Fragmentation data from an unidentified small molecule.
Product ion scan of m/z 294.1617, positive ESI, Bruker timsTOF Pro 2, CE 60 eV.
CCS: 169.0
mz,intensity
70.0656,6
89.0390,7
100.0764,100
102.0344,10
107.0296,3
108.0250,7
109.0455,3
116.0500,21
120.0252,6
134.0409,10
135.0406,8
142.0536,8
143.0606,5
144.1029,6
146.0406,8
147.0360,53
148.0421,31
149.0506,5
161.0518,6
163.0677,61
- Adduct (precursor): [M+H]+
- Formula: C15H20FN3O2
- Groups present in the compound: alcohol; tertiary amine; aniline nitrogen; nitrile; benzene ring; morpholine; aryl fluoride
- SMILES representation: c1c(C#N)ccc(N(C)CC(O)CN2CCOCC2)c1F
